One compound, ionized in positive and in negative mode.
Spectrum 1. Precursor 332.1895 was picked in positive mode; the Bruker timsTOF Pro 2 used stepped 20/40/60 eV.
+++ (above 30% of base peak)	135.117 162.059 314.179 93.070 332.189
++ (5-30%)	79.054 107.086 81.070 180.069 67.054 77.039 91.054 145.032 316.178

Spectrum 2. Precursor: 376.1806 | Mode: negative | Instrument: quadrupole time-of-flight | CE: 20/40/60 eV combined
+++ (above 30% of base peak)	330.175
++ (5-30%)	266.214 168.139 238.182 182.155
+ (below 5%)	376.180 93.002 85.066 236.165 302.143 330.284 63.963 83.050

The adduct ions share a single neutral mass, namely 331.1822 from 332.1895 as [M+H]+, 331.1824 from 376.1806 as [M+HCOO]-.
1. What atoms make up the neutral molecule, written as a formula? C16H29NO4S
2. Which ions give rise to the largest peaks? from the [M+H]+ precursor, 314.179 C16H28NO3S+, 162.059 C6H12NO2S+, 135.117 C10H15+, 93.070 C7H9+, 79.054 C6H7+
3. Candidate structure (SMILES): O=C(CCCC1CCCCC1)NCC1(O)CCS(=O)(=O)CC1
